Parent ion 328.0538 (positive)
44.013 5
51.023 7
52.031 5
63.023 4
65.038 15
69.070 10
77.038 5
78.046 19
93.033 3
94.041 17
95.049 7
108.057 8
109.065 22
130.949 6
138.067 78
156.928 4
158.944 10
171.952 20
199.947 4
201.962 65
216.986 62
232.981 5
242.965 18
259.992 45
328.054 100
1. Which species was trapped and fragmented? [M+H]+
2. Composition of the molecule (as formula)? C14H18BrNO3
3. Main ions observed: 216.986 C8H10BrO2+, 201.962 C7H7BrO2+, 138.067 C8H10O2+
4. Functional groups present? amide; methoxy; benzene ring; aryl bromide
5. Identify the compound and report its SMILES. COc1cc(C(=O)NC2CCCC2)cc(OC)c1Br
6. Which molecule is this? 4-bromo-N-cyclopentyl-3,5-dimethoxybenzamide
7. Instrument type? Orbitrap ID-X, MSn scans merged into one pseudo-MS2
8. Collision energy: merged NCE 20/30/40/60
